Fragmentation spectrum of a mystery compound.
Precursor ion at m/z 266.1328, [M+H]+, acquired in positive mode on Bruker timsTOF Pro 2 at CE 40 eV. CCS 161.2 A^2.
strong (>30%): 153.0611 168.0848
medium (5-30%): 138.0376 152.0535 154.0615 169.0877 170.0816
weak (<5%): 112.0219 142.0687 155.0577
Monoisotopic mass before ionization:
265.1249
Which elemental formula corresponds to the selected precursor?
C13H20N3OS+
Top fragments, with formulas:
168.0848 C9H14NS+; 153.0611 C8H11NS+; 152.0535 C8H10NS+
Formula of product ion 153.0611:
C8H11NS+
For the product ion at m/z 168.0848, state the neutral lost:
C4H6N2O
Molecular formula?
C13H19N3OS
Unsaturation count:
6
What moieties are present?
urea; thiazole; alkyne
SMILES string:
n1c(C(C)(C)C)csc1C(C)NC(=O)NCC#C
